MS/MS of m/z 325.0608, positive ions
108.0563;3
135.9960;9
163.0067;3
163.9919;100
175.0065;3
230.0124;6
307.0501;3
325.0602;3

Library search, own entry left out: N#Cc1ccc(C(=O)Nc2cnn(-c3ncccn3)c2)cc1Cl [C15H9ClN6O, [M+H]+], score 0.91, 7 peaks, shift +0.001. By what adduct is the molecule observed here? [M+H]+. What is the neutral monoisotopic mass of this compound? 324.0526. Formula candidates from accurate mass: C10H20ClF2O3PS (+2.4 ppm), C16H12F3O2P (+2.5 ppm), C15H9ClN6O (+2.7 ppm), C11H15Cl2FN4O2 (-6.4 ppm), C11H13N6O2PS (-7.1 ppm); 100 CHNOPSFCl formulas within 10 ppm. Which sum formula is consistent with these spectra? C15H9ClN6O. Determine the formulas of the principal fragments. 230.0124 C11H5ClN3O+; 163.9919 C8H3ClNO+; 135.9960 C7H3ClN+. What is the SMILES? N#Cc1ccc(Cl)c(C(=O)Nc2cnn(-c3ncccn3)c2)c1. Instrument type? Bruker timsTOF Pro 2. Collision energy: 40 eV.
